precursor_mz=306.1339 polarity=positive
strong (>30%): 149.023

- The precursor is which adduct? [M+H]+
- Candidate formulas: C12H15F4N5 (+0.9 ppm), C16H19NO5 (+1.0 ppm), C9H16F5N5O (-2.9 ppm), C17H15N5O (-3.4 ppm); 15 CHNOPSFCl formulas within 5 ppm
- Which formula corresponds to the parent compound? C16H19NO5
- Does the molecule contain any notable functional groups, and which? ester; amide; benzene ring; piperidine
- Suggested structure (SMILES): O(CC)C(=O)C1CCN(C(=O)c2ccc3c(c2)OCO3)CC1
- Instrument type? Orbitrap ID-X
- Which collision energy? NCE 30%
